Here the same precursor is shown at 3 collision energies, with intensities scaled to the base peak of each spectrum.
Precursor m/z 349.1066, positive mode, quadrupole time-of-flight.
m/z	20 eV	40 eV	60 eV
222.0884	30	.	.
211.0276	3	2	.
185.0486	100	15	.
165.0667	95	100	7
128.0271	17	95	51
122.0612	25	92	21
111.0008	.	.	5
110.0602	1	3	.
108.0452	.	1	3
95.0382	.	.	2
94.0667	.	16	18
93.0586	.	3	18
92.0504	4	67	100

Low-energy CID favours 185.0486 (C8H10ClN2O+), whereas high-energy CID favours 92.0504 (C6H6N+).
The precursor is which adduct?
[M+H]+
Molecular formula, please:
C16H17ClN4O3
2D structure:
COc1ncccc1CNC(=O)NCC(=O)Nc1ccc(Cl)cc1
